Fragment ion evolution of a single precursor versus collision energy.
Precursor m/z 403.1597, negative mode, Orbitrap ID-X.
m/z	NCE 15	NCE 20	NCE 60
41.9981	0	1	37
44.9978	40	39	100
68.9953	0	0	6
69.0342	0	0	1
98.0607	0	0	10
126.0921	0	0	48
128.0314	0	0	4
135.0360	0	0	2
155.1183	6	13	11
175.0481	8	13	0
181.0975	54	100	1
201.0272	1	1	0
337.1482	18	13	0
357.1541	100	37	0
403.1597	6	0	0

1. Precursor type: [M+HCOO]-
2. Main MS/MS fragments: 357.1541 C16H20F3N4O2-; 337.1482 C16H19F2N4O2-; 181.0975 C9H13N2O2-; 175.0481 C7H6F3N2-; 155.1183 C8H15N2O-; 126.0921 C7H12NO-; 41.9981 CNO-
3. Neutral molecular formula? C16H21F3N4O2
4. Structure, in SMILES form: CCNC(=O)C1(CNC(=O)NCc2cnccc2C(F)(F)F)CCC1
